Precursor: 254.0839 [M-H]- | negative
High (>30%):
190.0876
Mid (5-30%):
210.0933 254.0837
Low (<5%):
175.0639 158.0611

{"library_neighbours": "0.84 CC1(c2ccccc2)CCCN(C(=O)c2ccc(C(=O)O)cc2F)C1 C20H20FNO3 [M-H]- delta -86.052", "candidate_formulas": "C12H14FNO4 (+1.9 ppm), C9H19Cl2N3O (+2.6 ppm), C13H10FN5 (-3.3 ppm), C8H13N7OS (+3.7 ppm); 18 CHNOPSFCl formulas within 10 ppm", "formula": "C12H14FNO4", "name": "3-fluoro-4-(2-methoxybutanamido)benzoic acid", "smiles": "CCC(OC)C(=O)Nc1ccc(C(=O)O)cc1F", "instrument": "Bruker timsTOF Pro 2", "collision_energy": "20 eV"}
